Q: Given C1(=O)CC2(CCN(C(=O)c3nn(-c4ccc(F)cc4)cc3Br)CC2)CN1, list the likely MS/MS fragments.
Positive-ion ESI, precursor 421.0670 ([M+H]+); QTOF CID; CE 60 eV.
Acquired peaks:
95.0294 | 80; 133.0322 | 83; 159.0356 | 108; 160.0435 | 1000; 211.9512 | 69
266.9567 | 855
Collision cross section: 193.8
